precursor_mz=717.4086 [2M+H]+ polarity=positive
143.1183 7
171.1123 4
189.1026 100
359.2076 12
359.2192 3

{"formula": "C19H26N4O3", "precursor_ion": "C38H53N8O6+", "smiles": "CC(C)CC(NC(=O)CN)C(=O)N1CCC2(C1)C(=O)Nc1ccccc12", "instrument": "Bruker timsTOF Pro 2", "collision_energy": "40 eV", "ccs": "275.7"}
